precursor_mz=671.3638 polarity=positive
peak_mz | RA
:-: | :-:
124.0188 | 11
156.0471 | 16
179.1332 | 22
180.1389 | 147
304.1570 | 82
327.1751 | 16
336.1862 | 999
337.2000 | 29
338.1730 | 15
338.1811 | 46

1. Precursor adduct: [2M+H]+
2. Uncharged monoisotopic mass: 335.1780
3. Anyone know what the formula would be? C16H25N5OS
4. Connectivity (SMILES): COC(C)c1nc(CN2CCn3c(nnc3C(C)(C)C)C2)cs1
5. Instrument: Bruker timsTOF Pro 2
6. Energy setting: 20/40/60 eV combined
7. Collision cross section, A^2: 264.6
